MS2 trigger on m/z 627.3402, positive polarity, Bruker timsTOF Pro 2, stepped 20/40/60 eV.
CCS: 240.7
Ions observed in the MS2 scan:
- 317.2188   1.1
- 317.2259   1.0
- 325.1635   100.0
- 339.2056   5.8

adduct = [2M+Na]+
formula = C16H22N4O2
rdbe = 8
